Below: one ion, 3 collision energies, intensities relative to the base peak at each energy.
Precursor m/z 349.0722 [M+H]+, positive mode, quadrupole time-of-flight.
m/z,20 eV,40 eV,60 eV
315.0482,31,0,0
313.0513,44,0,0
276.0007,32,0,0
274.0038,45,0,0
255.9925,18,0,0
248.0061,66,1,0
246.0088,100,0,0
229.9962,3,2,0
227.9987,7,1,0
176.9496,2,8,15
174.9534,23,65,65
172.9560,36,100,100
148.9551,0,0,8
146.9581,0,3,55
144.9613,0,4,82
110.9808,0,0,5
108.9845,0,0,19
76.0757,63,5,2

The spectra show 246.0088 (C10H10Cl2NO2+) as the strongest signal at low energy, with 172.9560 (C7H3Cl2O+) taking its place at high energy.
- Fragment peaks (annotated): 313.0513 C14H15Cl2N2O2+; 274.0038 C11H10Cl2NO3+; 255.9925 C11H8Cl2NO2+; 246.0088 C10H10Cl2NO2+; 172.9560 C7H3Cl2O+; 144.9613 C6H3Cl2+; 108.9845 C6H2Cl+; 76.0757 C3H10NO+
- Provide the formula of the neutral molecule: C14H18Cl2N2O4
- Structure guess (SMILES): c1cc(Cl)c(C(=O)NC(C(=O)NCC(C)O)C(C)O)cc1Cl
- Proposed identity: 2-[(2,5-dichlorophenyl)formamido]-3-hydroxy-N-[(2S)-2-hydroxypropyl]butanamide
